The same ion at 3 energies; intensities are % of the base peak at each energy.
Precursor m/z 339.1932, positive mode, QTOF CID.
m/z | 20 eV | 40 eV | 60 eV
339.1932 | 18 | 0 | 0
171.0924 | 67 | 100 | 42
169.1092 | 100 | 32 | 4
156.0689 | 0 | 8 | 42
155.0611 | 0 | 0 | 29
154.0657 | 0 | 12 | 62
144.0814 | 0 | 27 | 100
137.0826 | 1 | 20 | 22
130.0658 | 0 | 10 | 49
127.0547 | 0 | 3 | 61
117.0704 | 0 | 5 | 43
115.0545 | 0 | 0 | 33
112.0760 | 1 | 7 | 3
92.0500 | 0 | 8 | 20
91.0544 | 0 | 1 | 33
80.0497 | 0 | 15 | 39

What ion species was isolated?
[M+H]+
Note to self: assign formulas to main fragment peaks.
171.0924 C11H11N2+, 169.1092 C7H13N4O+, 156.0689 C10H8N2+, 155.0611 C10H7N2+, 154.0657 C11H8N+, 137.0826 C6H9N4+, 92.0500 C6H6N+, 91.0544 C7H7+
MolecularFormula:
C18H22N6O
Structure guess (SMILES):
COC1CN(Cc2cn[nH]c2-c2cccc(C)c2)CC1c1c[nH]nn1
